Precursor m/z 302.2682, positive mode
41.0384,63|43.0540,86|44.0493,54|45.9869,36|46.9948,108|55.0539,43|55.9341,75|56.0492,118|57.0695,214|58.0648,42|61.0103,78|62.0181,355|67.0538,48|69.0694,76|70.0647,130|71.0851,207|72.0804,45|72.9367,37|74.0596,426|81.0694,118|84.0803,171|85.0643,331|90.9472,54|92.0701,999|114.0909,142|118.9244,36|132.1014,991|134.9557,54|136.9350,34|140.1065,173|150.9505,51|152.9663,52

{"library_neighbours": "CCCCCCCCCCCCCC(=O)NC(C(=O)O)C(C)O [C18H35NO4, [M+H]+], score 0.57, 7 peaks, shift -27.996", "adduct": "[M+H]+", "formula": "C17H35NO3", "fragments": "132.1014 C6H14NO2+, 85.0643 C5H9O+, 74.0596 C3H8NO+, 71.0851 C5H11+, 57.0695 C4H9+", "rdbe": "1", "smiles": "CCC(C)(C)OCC(O)CN1C(C)(C)CC(O)CC1(C)C", "instrument": "Orbitrap ID-X", "collision_energy": "60% (normalized)"}
